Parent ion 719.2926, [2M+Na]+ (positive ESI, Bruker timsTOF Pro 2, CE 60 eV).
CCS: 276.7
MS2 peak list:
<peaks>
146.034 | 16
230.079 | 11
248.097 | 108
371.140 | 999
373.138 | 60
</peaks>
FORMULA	C18H24N2O3S
PRECURSOR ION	C36H48N4NaO6S2+
GROUPS	amide; methoxy; benzene ring; thiazole
SMILES	COc1ccccc1OCC(=O)NC(C)c1nc(C(C)(C)C)cs1
